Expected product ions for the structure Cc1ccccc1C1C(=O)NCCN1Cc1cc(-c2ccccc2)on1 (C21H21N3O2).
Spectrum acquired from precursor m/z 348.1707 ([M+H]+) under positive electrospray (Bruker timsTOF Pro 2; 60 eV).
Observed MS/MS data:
105.070:100 103.055:43 77.039:34 105.034:34 132.081:29 115.055:22 130.065:19 147.093:15 118.066:13 91.055:13 175.087:12
